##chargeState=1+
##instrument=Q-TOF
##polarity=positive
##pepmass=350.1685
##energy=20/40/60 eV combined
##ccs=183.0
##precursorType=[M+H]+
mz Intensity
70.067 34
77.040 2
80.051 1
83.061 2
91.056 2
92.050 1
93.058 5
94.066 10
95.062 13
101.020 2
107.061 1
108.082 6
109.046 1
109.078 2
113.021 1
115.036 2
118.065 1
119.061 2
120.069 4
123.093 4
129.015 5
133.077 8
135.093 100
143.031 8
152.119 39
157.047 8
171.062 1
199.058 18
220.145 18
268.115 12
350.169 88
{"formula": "C18H21F2N3O2", "diagnostic_ions": "70.067 = pyrrolinium (proline/pyrrolidine immonium)", "rdbe": "9", "smiles": "Cn1cc(C2CCCN2C(=O)CCCOc2ccc(F)cc2F)cn1"}
